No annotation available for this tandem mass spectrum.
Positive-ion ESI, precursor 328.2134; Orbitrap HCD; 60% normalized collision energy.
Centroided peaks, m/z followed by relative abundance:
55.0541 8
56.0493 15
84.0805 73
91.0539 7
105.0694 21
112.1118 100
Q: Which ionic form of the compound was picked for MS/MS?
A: [M+H]+
Q: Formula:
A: C18H25N5O
Q: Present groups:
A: amide; tertiary amine; benzene ring; piperidine
Q: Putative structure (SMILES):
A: CCN1CCCC(NC(=O)c2cn(CCc3ccccc3)nn2)C1
